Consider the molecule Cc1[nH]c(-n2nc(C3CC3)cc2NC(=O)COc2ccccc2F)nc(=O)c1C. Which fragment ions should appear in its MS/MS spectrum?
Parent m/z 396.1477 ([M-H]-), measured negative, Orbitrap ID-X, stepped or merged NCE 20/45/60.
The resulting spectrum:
396.1478 100
111.0245 93
244.1194 71
284.1145 45
138.0664 37
203.0928 22
178.0613 6
241.1096 6
